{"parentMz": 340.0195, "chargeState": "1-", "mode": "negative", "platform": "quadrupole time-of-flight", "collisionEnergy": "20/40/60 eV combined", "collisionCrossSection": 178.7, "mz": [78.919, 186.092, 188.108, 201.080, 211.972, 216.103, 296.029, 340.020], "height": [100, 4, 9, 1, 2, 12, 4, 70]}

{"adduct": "[M-H]-", "fragments": "216.103 C13H14NO2-, 188.108 C12H14NO-, 78.919 Br-", "formula": "C14H16BrNO4", "smiles": "COc1ccc(C(C)NC(=O)C2(C(=O)O)CC2)cc1Br", "name": "1-{[1-(3-bromo-4-methoxyphenyl)ethyl]carbamoyl}cyclopropane-1-carboxylic acid"}
